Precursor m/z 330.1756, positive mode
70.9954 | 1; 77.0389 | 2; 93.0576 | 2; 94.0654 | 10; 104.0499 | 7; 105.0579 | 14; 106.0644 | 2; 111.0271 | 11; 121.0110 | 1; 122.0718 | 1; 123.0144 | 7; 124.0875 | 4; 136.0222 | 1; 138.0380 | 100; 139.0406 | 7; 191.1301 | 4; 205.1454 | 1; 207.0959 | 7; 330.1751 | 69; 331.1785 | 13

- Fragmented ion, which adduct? [M+H]+
- If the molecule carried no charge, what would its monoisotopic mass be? 329.1674
- Formula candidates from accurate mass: C12H27NO9 (-0.8 ppm), C17H23N5S (+2.8 ppm), C15H25FN3O2P (+4.5 ppm); 33 CHNOPSFCl formulas within 10 ppm
- What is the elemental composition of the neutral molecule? C17H23N5S
- MS2 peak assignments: 207.0959 C11H15N2S+, 138.0380 C7H8NS+, 124.0875 C6H10N3+, 123.0144 C6H5NS+, 94.0654 C6H8N+
- Canonical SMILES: CN(Cc1ncccn1)C1CCN(Cc2cnc(C3CC3)s2)C1
- Title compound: 1-[(2-cyclopropyl-1,3-thiazol-5-yl)methyl]-N-methyl-N-[(pyrimidin-2-yl)methyl]pyrrolidin-3-amine
- Which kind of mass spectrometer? Bruker timsTOF Pro 2
- Energy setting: 20/40/60 eV combined
- CCS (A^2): 176.9
